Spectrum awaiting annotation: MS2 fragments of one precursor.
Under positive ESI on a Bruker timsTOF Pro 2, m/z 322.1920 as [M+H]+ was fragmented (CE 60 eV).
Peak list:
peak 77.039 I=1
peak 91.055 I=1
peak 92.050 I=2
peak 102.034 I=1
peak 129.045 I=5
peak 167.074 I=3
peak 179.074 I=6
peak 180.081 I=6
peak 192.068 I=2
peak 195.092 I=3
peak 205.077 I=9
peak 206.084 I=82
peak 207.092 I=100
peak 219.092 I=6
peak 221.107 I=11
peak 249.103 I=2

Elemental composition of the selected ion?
C20H24N3O+
How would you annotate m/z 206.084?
C14H10N2+
What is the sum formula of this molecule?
C20H23N3O
SMILES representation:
C(Cc1nc2ccccc2n1-c1ccccc1)C(=O)NC(C)CC
